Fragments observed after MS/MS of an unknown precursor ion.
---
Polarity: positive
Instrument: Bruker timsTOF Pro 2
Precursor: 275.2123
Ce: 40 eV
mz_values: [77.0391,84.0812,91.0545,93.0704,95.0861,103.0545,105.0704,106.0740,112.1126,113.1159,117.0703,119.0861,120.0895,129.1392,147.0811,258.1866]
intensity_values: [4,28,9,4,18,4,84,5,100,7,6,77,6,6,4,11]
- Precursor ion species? [M+H]+
- Top-ranked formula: C17H26N2O
- Proposed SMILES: Cc1ccccc1CCC(=O)N1CCCCC1CCN
- Compound: 1-[2-(2-aminoethyl)piperidin-1-yl]-3-(2-methylphenyl)propan-1-one
